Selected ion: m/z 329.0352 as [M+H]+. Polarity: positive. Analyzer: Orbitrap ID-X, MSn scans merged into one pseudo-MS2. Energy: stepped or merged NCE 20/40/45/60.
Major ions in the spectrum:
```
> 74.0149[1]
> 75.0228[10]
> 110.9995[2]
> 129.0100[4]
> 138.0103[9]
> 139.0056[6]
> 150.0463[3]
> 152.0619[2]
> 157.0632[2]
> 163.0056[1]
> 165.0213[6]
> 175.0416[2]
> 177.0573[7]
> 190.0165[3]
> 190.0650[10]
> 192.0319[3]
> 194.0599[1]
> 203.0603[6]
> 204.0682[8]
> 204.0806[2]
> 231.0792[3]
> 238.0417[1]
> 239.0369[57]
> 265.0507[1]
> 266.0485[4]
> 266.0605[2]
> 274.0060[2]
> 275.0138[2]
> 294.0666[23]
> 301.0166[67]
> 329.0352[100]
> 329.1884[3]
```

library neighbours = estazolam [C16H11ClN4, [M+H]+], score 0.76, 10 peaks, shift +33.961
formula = C16H10Cl2N4
fragments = 294.0666 C16H11ClN4+, 190.0650 C14H8N+, 177.0573 C13H7N+, 138.0103 C7H5ClN+, 75.0228 C6H3+
rdbe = 13
groups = benzene ring; aryl chloride
name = 1-Desmethyl Triazolam
smiles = Clc1ccc2c(c1)C(c1ccccc1Cl)=NCc1nncn1-2
